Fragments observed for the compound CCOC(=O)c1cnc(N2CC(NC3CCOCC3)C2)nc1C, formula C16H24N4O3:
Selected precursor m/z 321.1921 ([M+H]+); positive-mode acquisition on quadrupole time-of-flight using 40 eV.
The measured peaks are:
192.077 / 100 C9H10N3O2+
166.062 / 61 C7H8N3O2+
194.092 / 33 C9H12N3O2+
180.077 / 30 C8H10N3O2+
137.035 / 30 C6H5N2O2+
220.108 / 24 C11H14N3O2+
154.061 / 23
174.067 / 15 C9H8N3O+
CCS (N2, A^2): 187.6
